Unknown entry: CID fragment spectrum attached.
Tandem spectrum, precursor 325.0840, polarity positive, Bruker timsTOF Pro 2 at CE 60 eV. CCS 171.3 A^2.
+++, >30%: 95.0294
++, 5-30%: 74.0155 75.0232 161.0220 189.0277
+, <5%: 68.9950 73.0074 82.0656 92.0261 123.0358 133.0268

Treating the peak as [M+H]+ leaves a neutral of 325.0840 - 1.0073 = 324.0767 Da.
Accurate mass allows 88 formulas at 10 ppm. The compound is C12H15F3N2O3S (+3.6 ppm, 5 rings plus double bonds).
Fragment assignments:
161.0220 C7H4F3O+, loss of C5H12N2O2S
92.0261 C6H4O+, loss of C6H12F3N2O2S
75.0232 C6H3+, loss of C6H13F3N2O3S
74.0155 C6H2+, loss of C6H14F3N2O3S
Substructures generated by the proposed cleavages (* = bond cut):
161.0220 *c1cccc(OC(F)(F)F)c1
92.0261 *Oc1cccc(*)c1
75.0232 *c1cccc(*)c1
74.0155 *c1cccc(*)c1
So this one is 1-[3-(trifluoromethoxy)benzenesulfonyl]piperidin-3-amine, C12H15F3N2O3S, with SMILES NC1CCCN(S(=O)(=O)c2cccc(OC(F)(F)F)c2)C1.
Configuration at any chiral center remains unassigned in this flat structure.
